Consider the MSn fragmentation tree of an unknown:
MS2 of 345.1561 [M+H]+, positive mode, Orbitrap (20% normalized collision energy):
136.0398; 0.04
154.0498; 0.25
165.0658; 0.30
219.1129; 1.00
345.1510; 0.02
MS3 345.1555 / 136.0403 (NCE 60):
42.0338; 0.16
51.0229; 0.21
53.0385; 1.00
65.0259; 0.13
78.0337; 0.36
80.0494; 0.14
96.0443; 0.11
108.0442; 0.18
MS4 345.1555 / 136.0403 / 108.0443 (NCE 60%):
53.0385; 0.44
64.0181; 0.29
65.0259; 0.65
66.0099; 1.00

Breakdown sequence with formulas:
C17H21N4O4+, minus C10H15N3O2 gives C7H6NO2+, minus CO gives C6H6NO+
1. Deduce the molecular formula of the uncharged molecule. C17H20N4O4
2. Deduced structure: COc1nccnc1OC1CCCN(C(=O)c2cccn(C)c2=O)C1
